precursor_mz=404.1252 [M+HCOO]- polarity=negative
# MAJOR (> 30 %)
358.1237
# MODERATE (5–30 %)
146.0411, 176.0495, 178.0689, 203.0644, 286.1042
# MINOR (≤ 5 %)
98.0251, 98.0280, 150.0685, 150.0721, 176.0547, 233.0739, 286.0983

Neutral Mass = 359.1281
Candidate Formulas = C15H18N7O2P (+2.9 ppm), C18H18FN3O4 (-3.2 ppm), C15H28Cl2FNOS (+4.8 ppm), C14H25F3NO2PS (-7.2 ppm), C16H23ClFN3OS (+9.9 ppm); 82 CHNOPSFCl formulas within 10 ppm
Formula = C18H18FN3O4
Smiles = O=C(C1CCN(c2ccc(F)cc2)C1=O)N1CC(c2cc(CO)on2)C1
Instrument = Bruker timsTOF Pro 2
Collision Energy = stepped 20/40/60 eV
Ccs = 193.3
